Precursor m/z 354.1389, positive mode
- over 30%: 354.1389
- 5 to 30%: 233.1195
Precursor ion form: [M+H]+. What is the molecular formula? C15H20FN5O2S. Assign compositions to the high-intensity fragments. 233.1195 C12H14FN4+. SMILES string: CC(C)NS(=O)(=O)N1CCN(c2ncnc3c(F)cccc23)CC1. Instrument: Orbitrap ID-X. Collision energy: NCE 20%.
